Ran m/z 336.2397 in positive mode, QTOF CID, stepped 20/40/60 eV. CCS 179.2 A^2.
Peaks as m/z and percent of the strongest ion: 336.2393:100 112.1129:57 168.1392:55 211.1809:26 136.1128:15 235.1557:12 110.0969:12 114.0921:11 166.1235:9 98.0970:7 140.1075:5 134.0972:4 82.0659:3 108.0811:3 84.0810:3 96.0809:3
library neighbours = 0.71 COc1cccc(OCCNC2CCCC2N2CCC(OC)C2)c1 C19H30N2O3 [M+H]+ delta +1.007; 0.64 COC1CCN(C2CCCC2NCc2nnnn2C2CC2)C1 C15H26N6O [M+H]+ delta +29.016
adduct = [M+H]+
neutral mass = 335.2321
candidate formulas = C17H29N5O2 (+0.9 ppm), C17H37NOS2 (+2.3 ppm), C14H30FN5O3 (-2.5 ppm), C17H34FNO2S (+8.9 ppm); 11 CHNOPSFCl formulas within 10 ppm
formula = C17H29N5O2
precursor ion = C17H30N5O2+
fragments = 235.1557 C12H19N4O+, 211.1809 C12H23N2O+, 168.1392 C10H18NO+, 136.1128 C9H14N+, 112.1129 C7H14N+
smiles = COC1CCN(C2CCCC2N(C)Cc2nnc3n2CCOC3)C1
